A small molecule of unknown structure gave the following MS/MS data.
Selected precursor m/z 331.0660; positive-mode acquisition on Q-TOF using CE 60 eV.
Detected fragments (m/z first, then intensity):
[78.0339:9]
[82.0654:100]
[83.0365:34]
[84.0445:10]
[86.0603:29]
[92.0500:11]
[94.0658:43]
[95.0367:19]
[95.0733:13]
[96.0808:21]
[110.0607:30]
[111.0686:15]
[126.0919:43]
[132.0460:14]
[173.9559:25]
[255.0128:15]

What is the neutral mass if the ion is [M+H]+? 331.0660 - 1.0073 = 330.0587 Da.
The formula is C13H19BrN2O3 (+2.5 ppm, RDBE 5).
Interpreting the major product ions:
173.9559 C5H5BrNO+, loss of C8H15NO2
126.0919 C7H12NO+, loss of C6H8BrNO2
110.0607 C6H8NO+, loss of C7H12BrNO2
96.0808 C6H10N+, loss of C7H10BrNO3
95.0367 C5H5NO+, loss of C8H15BrNO2
94.0658 C6H8N+, loss of C7H12BrNO3
86.0603 C4H8NO+, loss of C9H12BrNO2
83.0365 C4H5NO+, loss of C9H15BrNO2
82.0654 C5H8N+, loss of C8H12BrNO3
Fragment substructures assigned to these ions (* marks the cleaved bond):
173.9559 *Oc1cncc(Br)c1
95.0367 *Oc1cncc(*)c1
86.0603 *OC1CCN(*)C1
83.0365 *OC1CCN(*)C1
The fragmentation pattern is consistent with COC(CN1CCC(Oc2cncc(Br)c2)C1)OC, formula C13H19BrN2O3.
